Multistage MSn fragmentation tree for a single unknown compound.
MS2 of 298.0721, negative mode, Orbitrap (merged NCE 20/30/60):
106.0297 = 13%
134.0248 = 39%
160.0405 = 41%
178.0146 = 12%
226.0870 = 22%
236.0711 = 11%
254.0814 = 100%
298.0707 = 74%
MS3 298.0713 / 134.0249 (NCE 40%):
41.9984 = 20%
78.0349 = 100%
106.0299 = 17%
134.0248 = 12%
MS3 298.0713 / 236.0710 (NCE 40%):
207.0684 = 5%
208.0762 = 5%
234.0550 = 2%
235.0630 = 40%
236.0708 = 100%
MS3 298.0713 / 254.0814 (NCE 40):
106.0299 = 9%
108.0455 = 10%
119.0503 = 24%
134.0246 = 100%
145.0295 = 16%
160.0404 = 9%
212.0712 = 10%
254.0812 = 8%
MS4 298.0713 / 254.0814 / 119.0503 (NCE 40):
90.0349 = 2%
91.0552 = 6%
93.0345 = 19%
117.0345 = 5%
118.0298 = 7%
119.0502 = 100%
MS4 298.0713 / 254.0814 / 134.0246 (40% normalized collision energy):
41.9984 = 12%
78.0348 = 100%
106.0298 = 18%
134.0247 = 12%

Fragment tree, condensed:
C16H12NO5-, minus C9H8O3 gives C7H4NO2-
C16H12NO5-, minus CH2O3 gives C15H10NO2-
C16H12NO5-, minus CO2 gives C15H12NO3-, minus C7H5NO2 gives C8H7O-
C16H12NO5-, minus CO2 gives C15H12NO3-, minus C8H8O gives C7H4NO2-
Adduct: [M-H]-
Formula: C16H13NO5
Class: Hydroxycinnamic acids and derivatives
Np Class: Alkaloids > Anthranilic acid alkaloids > Anthranillic acid derivatives
Name: Avenanthramide A
Smiles: C(=O)(O)c1cc(O)ccc1NC(=O)C=Cc1ccc(O)cc1
Main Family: Poaceae
